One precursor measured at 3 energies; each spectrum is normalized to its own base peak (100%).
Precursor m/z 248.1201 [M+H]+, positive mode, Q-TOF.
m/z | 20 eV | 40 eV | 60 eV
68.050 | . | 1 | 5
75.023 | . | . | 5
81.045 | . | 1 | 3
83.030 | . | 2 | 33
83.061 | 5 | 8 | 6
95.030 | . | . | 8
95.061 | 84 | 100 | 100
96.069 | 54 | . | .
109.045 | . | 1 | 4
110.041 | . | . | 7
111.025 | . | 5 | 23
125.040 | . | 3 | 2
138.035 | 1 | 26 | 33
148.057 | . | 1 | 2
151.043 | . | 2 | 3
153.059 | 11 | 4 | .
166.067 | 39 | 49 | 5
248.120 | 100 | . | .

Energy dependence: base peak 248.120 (C13H15FN3O+) at low CE -> 95.061 (C5H7N2+) at high CE.
Fragments	166.067 C9H9FNO+, 153.059 C8H8FNO+, 138.035 C7H5FNO+, 111.025 C6H4FO+, 96.069 C5H8N2+, 95.061 C5H7N2+, 83.030 C5H4F+
Formula	C13H14FN3O
Smiles	C1CN(Cc2ccnn2C)c2cc(F)ccc2O1
Name	6-fluoro-4-[(1-methyl-1H-pyrazol-5-yl)methyl]-3,4-dihydro-2H-1,4-benzoxazine
